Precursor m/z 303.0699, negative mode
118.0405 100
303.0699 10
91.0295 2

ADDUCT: [M-H]-
FORMULA: C14H10F2N4O2
PRECURSOR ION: C14H9F2N4O2-
FRAGMENTS: 118.0405 C6H4N3-
SMILES: c1(OC(F)F)cccc(NC(=O)c2ccc3nccn3n2)c1
INSTRUMENT: Orbitrap ID-X
COLLISION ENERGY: NCE 30
